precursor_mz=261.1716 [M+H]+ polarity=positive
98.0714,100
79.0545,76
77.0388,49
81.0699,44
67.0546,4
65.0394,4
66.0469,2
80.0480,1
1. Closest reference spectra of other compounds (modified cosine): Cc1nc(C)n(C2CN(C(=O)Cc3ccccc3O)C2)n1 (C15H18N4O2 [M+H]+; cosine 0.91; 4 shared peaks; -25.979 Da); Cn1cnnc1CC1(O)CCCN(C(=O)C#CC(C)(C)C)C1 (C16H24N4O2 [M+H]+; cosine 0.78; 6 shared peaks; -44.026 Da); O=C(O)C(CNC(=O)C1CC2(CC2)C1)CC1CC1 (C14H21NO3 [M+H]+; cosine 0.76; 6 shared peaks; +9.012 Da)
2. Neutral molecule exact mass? 260.1637
3. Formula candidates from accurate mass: C14H20N4O (+2.4 ppm), C12H25N2O2P (-4.0 ppm), C9H20F4N4 (+7.4 ppm); 8 CHNOPSFCl formulas within 10 ppm
4. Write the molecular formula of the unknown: C14H20N4O
5. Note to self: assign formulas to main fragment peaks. 98.0714 C4H8N3+; 81.0699 C6H9+; 79.0545 C6H7+; 77.0388 C6H5+; 67.0546 C5H7+; 65.0394 C5H5+
6. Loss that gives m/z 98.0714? C10H13NO
7. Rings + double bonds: 7
8. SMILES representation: Cc1nc(C)n(C2CN(C(=O)C3CC3C3CC3)C2)n1
9. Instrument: Bruker timsTOF Pro 2
10. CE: 60 eV
11. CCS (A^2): 172.7
